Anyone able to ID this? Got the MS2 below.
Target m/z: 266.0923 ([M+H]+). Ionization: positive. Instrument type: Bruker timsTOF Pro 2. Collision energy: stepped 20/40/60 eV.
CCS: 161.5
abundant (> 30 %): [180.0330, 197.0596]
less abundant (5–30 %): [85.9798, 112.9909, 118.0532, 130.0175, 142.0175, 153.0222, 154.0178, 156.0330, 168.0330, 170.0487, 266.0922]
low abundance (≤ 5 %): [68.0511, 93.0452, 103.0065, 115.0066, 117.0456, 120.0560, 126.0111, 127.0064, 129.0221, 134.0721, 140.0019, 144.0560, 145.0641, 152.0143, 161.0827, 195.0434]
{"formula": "C10H12ClN7", "smiles": "C1C(N)C(n2ccnn2)CN1c1ncc(Cl)cn1", "name": "(3R,4S)-1-(5-chloropyrimidin-2-yl)-4-(1H-1,2,3-triazol-1-yl)pyrrolidin-3-amine"}
